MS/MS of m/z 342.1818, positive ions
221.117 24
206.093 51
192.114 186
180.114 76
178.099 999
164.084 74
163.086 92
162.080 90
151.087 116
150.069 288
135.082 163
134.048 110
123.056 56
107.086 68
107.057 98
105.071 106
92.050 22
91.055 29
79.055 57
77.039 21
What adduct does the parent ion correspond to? [M+H]+
Possible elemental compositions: C16H24FN3O4 (-1.6 ppm), C19H23N3O3 (+1.7 ppm), C9H21F2N9O3 (+2.9 ppm), C16H30ClF2NS (-3.0 ppm), C14H29F2N3S2 (-7.5 ppm); 40 CHNOPSFCl formulas within 10 ppm
Anyone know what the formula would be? C19H23N3O3
Assign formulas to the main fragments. 192.114 C10H14N3O+; 178.099 C9H12N3O+; 150.069 C7H8N3O+
Functional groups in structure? amide, benzene ring, pyrimidine
Identify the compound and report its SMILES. CCc1ccc(OCC(=O)N2CCc3c(ncn(CC)c3=O)C2)cc1
Instrument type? Bruker timsTOF Pro 2
CE: 40 eV
CCS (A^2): 191.6
